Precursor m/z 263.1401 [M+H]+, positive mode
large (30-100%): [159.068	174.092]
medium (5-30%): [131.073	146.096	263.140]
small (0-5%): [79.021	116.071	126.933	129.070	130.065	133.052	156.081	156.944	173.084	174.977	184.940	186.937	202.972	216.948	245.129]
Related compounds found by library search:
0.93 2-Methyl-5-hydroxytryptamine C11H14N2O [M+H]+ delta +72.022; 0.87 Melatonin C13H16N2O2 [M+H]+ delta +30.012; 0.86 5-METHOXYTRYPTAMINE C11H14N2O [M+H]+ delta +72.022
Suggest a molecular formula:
C14H18N2O3
Major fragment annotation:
174.092 C11H12NO+; 159.068 C10H9NO+; 146.096 C10H12N+
Is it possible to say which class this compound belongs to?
Tryptamines and derivatives
Name:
SPR inhibitor 3
Annotated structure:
COCC(=O)NCCc1c(C)[nH]c2ccc(O)cc12
Instrument:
Orbitrap ID-X
Which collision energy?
merged NCE 15/20/60
